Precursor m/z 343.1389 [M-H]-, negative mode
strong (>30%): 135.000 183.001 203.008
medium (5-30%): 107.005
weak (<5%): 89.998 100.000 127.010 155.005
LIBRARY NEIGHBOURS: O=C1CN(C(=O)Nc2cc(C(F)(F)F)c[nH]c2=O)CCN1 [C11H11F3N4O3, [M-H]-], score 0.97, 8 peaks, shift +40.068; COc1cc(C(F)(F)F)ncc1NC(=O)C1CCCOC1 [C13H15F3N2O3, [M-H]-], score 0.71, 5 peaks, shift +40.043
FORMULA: C15H19F3N4O2
FRAGMENTS: 203.008 C7H2F3N2O2-, 183.001 C7HF2N2O2-, 155.005 C6HF2N2O-
SMILES: CN1CCC2(CC1)CCN2C(=O)Nc1cc(C(F)(F)F)c[nH]c1=O
INSTRUMENT: Bruker timsTOF Pro 2
COLLISION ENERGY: 60 eV
CCS: 181.7
